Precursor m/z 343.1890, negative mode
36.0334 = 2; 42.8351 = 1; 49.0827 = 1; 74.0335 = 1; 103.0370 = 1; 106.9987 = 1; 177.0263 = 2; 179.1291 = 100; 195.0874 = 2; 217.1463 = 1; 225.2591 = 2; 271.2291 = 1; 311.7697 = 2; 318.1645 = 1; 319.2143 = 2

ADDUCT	[M-H]-
FORMULA	C17H24N6O2
SMILES	CCOc1ccc(NC(=O)N2CCC(c3n[nH]c(CC)n3)CC2)cn1
NAME	N-(6-ethoxypyridin-3-yl)-4-(5-ethyl-1H-1,2,4-triazol-3-yl)piperidine-1-carboxamide
INSTRUMENT	Bruker timsTOF Pro 2
COLLISION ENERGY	stepped 20/40/60 eV
CCS	214.4
